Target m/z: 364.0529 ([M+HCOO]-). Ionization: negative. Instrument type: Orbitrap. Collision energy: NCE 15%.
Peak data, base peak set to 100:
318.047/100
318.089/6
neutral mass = 319.0546
candidate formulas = C15H14ClN3OS (+0.3 ppm), C13H16ClFNO3P (+2.1 ppm), C7H18ClN5O3S2 (+2.3 ppm); 34 CHNOPSFCl formulas within 5 ppm
formula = C15H14ClN3OS
fragments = 318.047 C15H13ClN3OS-
groups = alcohol; benzene ring; thiophene; pyrimidine; aryl chloride
smiles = OC(CCNc1ncnc2ccc(Cl)cc12)c1ccsc1
